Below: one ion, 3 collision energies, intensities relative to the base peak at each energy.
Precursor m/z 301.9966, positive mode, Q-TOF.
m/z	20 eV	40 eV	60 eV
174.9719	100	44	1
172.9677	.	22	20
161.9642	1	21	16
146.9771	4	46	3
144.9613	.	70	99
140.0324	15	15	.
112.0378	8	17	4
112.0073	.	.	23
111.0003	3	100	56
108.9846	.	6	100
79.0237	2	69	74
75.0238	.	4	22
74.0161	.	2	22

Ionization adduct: [M+H]+
MS2 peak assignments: 140.0324 C4H5F3NO+; 112.0378 C3H5F3N+; 112.0073 C6H5Cl+; 79.0237 C2H3F2N+
Provide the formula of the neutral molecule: C10H8Cl2F3NO2
Predicted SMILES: O=C(COc1cc(Cl)ccc1Cl)NCC(F)(F)F
What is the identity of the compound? 2-(2,5-dichlorophenoxy)-N-(2,2,2-trifluoroethyl)acetamide
